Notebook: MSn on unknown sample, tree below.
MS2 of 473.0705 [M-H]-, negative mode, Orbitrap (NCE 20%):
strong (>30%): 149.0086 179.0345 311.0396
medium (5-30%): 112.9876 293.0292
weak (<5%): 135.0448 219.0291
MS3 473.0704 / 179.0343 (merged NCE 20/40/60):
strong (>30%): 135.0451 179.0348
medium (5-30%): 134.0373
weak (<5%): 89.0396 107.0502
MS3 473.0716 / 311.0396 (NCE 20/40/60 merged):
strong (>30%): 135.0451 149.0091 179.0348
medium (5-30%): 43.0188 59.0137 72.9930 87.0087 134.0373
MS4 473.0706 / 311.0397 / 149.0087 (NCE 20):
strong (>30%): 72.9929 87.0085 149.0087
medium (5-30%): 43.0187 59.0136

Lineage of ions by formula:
C22H17O12-, minus C13H10O8 gives C9H7O4-
C22H17O12-, minus C9H6O3 gives C13H11O9-, minus C9H6O3 gives C4H5O6-
{"formula": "C22H18O12", "np_class": "Shikimates and Phenylpropanoids; Phenylpropanoids (C6-C3)", "smiles": "O=C(C=Cc1ccc(O)c(O)c1)OC(C(=O)O)C(OC(=O)C=Cc1ccc(O)c(O)c1)C(=O)O", "name": "Chicoric acid"}
